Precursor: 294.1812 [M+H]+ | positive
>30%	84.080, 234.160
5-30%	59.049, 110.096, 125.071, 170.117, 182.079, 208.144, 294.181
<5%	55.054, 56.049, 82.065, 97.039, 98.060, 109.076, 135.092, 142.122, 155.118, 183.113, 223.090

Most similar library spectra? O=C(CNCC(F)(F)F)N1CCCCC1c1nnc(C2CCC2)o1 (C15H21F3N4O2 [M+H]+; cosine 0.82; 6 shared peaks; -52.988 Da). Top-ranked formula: C15H23N3O3. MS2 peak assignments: 234.160 C13H20N3O+; 125.071 C6H9N2O+; 84.080 C5H10N+. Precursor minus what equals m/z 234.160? C2H4O2. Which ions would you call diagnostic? 84.080 = tetrahydropyridinium (piperidine type). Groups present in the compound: amide, methoxy, piperidine. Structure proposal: COC(C)C(=O)N1CCCCC1c1nnc(C2CCC2)o1. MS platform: Orbitrap ID-X. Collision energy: merged NCE 15/20/30/60.
